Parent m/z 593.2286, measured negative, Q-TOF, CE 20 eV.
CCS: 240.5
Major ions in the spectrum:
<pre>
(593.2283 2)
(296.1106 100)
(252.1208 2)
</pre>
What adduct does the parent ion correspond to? [2M-H]-. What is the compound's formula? C15H17F2NO3. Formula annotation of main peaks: 296.1106 C15H16F2NO3-. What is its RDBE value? 7. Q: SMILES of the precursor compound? c1(NC(=O)C2CCC(F)(F)CC2)ccc(C)c(C(=O)O)c1.
